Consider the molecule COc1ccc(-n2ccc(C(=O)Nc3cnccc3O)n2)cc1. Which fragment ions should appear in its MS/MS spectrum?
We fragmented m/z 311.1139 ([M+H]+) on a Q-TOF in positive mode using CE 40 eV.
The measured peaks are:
Strong: [201.066 [C11H9N2O2+], 158.048 [C9H6N2O+], 278.081 [C15H10N4O2+]]
Medium: [293.104 [C16H13N4O2+], 142.053 [C9H6N2+], 250.086, 130.053 [C8H6N2+]]
Weak: [173.072 [C10H9N2O+], 141.045 [C9H5N2+], 146.061, 156.056 [C9H6N3+], 277.072 [C15H9N4O2+]]
Collision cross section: 177.0
